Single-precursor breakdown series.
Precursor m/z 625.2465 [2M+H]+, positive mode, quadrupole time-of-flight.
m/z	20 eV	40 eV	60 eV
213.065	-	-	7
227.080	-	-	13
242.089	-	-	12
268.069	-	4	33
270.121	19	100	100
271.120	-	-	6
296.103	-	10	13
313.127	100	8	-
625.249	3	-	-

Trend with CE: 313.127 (C14H16F3N4O+) dominant early, 270.121 (C13H15F3N3+) dominant late.
Question: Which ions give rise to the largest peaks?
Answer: 313.127 C14H16F3N4O+; 270.121 C13H15F3N3+; 268.069 C12H9F3N3O+; 242.089 C11H11F3N3+
Question: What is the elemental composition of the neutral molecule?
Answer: C14H15F3N4O
Question: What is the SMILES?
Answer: N#Cc1ccc(N2CCCN(C(N)=O)CC2)cc1C(F)(F)F
